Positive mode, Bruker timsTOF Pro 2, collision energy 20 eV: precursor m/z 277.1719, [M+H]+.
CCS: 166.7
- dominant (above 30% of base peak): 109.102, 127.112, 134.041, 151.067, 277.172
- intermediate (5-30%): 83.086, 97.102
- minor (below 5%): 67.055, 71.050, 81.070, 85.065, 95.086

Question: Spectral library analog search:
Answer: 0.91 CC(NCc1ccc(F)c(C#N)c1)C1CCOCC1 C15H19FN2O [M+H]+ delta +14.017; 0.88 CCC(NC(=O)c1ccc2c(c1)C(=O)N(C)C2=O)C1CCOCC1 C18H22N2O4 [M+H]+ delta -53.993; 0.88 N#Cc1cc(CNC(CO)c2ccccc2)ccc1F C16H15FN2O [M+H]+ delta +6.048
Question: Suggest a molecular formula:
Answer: C16H21FN2O
Question: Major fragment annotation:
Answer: 151.067 C8H8FN2+; 134.041 C8H5FN+; 127.112 C8H15O+
Question: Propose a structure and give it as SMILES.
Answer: CC(CC1CCOCC1)NCc1cc(C#N)ccc1F
Question: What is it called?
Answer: 4-fluoro-3-({[1-(oxan-4-yl)propan-2-yl]amino}methyl)benzonitrile
